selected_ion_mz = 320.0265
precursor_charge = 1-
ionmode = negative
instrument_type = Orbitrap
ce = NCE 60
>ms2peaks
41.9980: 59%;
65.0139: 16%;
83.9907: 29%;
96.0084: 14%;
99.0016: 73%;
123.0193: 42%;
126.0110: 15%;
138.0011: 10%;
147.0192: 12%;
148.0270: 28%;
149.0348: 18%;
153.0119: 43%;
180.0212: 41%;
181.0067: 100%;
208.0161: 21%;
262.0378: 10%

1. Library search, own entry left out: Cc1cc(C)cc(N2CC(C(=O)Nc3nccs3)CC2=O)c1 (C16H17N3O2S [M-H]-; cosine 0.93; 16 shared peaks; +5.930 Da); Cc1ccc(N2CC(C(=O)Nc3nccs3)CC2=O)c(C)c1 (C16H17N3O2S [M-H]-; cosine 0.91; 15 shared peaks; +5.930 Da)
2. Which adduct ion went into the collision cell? [M-H]-
3. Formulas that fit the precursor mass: C14H12ClN3O2S (-0.3 ppm), C10H15Cl2F2NO4 (-2.6 ppm), C11H10ClF2N3O4 (+3.1 ppm); 39 CHNOPSFCl formulas within 5 ppm
4. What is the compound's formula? C14H12ClN3O2S
5. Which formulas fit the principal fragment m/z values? 153.0119 C8H6ClO-, 126.0110 C6H5ClN-, 99.0016 C3H3N2S-, 96.0084 C4H2NO2-, 83.9907 C3H2NS-, 41.9980 CNO-
6. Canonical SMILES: O=C(Nc1nccs1)C1CC(=O)N(c2cccc(Cl)c2)C1
